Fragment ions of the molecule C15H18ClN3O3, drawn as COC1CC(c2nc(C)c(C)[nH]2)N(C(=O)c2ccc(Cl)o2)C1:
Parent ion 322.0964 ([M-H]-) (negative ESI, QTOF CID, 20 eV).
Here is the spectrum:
322.099 3 C15H17ClN3O3-
290.071 100 C14H13ClN3O2-
254.093 16 C14H12N3O2-
188.083 26 C10H10N3O-
160.088 5 C9H10N3-
143.985 4 C5H3ClNO2-
133.077 8 C8H9N2-
Collision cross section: 177.9
